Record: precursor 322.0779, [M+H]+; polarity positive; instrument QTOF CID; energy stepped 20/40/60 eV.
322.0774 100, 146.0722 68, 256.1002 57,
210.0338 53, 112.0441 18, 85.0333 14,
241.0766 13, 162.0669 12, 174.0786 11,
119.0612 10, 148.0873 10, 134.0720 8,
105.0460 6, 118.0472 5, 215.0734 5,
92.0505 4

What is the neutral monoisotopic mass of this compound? 321.0696. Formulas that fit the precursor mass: C13H12FN5O2S (+3.3 ppm), C8H18F2N3O4PS (-5.4 ppm), C12H16FNO6S (+7.4 ppm), C11H22Cl2FNO2S (-8.1 ppm); 71 CHNOPSFCl formulas within 10 ppm. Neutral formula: C13H12FN5O2S. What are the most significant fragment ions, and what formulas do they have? 210.0338 C8H8N3O2S+; 148.0873 C8H10N3+. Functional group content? sulfonamide; pyridine; pyrazole; aryl fluoride. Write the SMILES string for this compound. Cc1nn(C)c2ncc(S(=O)(=O)Nc3ccc(F)cn3)cc12.
